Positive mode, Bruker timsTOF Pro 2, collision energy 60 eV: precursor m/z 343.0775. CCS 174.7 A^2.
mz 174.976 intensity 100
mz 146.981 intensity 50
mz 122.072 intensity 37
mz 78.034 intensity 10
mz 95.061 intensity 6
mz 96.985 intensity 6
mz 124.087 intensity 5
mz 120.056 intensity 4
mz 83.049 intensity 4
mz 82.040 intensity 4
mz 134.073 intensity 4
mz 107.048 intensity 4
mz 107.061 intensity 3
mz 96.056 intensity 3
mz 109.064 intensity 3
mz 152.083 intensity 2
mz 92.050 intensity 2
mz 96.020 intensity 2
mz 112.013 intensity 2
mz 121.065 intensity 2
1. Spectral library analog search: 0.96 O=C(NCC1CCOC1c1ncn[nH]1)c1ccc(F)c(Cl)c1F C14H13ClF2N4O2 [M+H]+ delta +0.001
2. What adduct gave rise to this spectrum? [M+H]+
3. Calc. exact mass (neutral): 342.0695
4. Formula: C14H13ClF2N4O2
5. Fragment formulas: 174.976 C7H2ClF2O+, 146.981 C6H2ClF2+, 124.087 C6H10N3+, 122.072 C6H8N3+, 78.034 C5H4N+
6. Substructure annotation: amide, benzene ring, aryl fluoride, aryl chloride
7. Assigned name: 4-chloro-2,5-difluoro-N-{[(2S,3S)-2-(1H-1,2,4-triazol-5-yl)oxolan-3-yl]methyl}benzamide
8. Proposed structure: O=C(NCC1CCOC1c1ncn[nH]1)c1cc(F)c(Cl)cc1F
